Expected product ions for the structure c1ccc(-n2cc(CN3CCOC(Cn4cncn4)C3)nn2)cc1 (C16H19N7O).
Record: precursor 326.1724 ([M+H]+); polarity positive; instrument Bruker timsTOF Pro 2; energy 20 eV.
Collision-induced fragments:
HIGH at m/z 130.065 169.109 229.134 298.167 326.173.
MID at m/z 132.081 133.088 179.093 181.109 195.125 205.109 271.156.
